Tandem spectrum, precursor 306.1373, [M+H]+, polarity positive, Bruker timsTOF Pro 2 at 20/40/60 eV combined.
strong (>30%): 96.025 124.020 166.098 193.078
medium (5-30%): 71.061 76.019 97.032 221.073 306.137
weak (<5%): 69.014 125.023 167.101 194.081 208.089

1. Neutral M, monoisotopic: 305.1288
2. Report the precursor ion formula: C14H17FN5O2+
3. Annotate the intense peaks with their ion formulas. 193.078 C10H10FN2O+; 124.020 C6H3FNO+; 96.025 C5H3FN+
4. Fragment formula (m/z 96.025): C5H3FN+
5. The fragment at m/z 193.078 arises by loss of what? C4H7N3O
6. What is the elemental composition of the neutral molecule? C14H16FN5O2
7. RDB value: 9
8. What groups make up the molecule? amide, aniline nitrogen, pyridine, pyrrolidine, aryl fluoride
9. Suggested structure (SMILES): CN(C)c1noc(C2CCCN2C(=O)c2ccncc2F)n1
